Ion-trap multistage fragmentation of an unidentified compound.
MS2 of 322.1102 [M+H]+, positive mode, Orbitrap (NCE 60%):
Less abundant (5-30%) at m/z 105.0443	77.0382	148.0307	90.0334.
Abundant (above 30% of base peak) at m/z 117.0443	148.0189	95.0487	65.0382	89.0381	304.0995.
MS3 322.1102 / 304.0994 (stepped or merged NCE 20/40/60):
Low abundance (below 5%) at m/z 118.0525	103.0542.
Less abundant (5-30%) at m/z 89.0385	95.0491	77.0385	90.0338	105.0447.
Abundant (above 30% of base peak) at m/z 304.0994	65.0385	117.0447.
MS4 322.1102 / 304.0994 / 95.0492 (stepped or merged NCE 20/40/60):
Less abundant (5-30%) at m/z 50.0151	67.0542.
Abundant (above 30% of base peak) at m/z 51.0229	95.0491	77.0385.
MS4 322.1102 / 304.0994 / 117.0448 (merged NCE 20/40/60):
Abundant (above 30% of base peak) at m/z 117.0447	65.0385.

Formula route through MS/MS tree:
C17H13FN5O+, minus H2O gives C17H11FN5+, minus C10H6FN3 gives C7H5N2+
Formula	C17H12FN5O
Smiles	Cc1nc(NC(=O)c2ccc(C#N)cc2F)nn1-c1ccccc1
